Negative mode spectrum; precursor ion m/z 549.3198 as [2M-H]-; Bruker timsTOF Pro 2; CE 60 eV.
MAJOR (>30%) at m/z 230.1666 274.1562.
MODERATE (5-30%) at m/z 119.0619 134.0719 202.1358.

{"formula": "C15H21N3O2", "precursor_ion": "C30H41N6O4-", "fragments": "274.1562 C15H20N3O2-, 230.1666 C14H20N3-, 202.1358 C12H16N3-, 134.0719 C7H8N3-, 119.0619 C7H7N2-", "rdbe": "7", "smiles": "O=C(O)CCC1CCCN(c2ccnc(C3CC3)n2)C1", "name": "3-[1-(2-cyclopropylpyrimidin-4-yl)piperidin-3-yl]propanoic acid"}
